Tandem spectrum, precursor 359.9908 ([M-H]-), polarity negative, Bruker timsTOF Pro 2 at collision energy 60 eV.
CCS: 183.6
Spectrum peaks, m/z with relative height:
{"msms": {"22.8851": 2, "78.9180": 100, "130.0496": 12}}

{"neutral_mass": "360.9983", "formula": "C13H16BrNO4S", "fragments": "130.0496 C5H8NO3-, 78.9180 Br-", "smiles": "O=C(O)C1COCCN1C(=O)CCCc1ccc(Br)s1", "name": "4-[4-(5-bromothiophen-2-yl)butanoyl]morpholine-3-carboxylic acid"}
